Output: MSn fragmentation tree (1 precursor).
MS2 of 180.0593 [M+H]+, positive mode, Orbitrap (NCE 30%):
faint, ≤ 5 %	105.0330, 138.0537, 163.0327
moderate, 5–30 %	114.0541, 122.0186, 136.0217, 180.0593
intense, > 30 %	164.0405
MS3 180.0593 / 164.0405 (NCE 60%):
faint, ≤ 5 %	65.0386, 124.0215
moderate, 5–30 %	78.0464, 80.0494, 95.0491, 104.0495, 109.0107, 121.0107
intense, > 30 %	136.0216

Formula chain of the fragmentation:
C8H10N3S+, minus H2N gives C8H8N2S+
Formula	C8H9N3S
Name	Besthorn's hydrazone
Smiles	Cn1c(=NN)sc2ccccc21
